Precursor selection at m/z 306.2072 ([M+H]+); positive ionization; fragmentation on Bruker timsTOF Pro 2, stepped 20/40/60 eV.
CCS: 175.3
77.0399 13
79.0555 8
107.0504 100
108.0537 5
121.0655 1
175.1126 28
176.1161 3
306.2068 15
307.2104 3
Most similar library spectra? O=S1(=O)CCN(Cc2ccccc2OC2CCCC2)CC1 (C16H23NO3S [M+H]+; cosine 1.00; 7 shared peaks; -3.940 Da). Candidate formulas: C18H27NO3 (+2.7 ppm), C16H29F2NS (+3.4 ppm), C12H28N5O2P (+6.1 ppm), C13H25F2N5O (-9.2 ppm); 10 CHNOPSFCl formulas within 10 ppm. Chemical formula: C18H27NO3. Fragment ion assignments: 175.1126 C12H15O+, 107.0504 C7H7O+, 79.0555 C6H7+, 77.0399 C6H5+. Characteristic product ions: 77.0399 = phenyl. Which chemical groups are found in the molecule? alcohol, secondary amine, benzene ring. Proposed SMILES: OC1(CNCc2ccccc2OC2CCCC2)CCOCC1.
